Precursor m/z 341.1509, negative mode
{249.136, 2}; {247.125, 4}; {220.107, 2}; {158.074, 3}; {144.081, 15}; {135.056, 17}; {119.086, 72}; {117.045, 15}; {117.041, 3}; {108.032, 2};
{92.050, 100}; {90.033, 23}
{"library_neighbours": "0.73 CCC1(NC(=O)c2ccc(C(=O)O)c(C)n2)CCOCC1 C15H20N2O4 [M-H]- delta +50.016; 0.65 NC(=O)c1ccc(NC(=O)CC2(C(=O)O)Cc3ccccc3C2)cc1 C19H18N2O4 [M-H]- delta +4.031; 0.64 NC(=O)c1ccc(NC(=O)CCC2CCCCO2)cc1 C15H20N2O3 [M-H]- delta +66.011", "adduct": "[M-H]-", "candidate_formulas": "C19H22N2O4 (+0.6 ppm), C19H28ClFS (-0.7 ppm), C12H19FN8O3 (+5.1 ppm), C22H24ClF (+9.1 ppm); 58 CHNOPSFCl formulas within 10 ppm", "formula": "C19H22N2O4", "precursor_ion": "C19H21N2O4-", "fragments": "119.086 C9H11-, 92.050 C6H6N-, 90.033 C6H4N-", "name": "6-{[2-hydroxy-1-(2,4,6-trimethylphenyl)ethyl]carbamoyl}-2-methylpyridine-3-carboxylic acid", "smiles": "Cc1cc(C)c(C(CO)NC(=O)c2ccc(C(=O)O)c(C)n2)c(C)c1", "instrument": "Bruker timsTOF Pro 2", "collision_energy": "60 eV", "ccs": "208.1"}
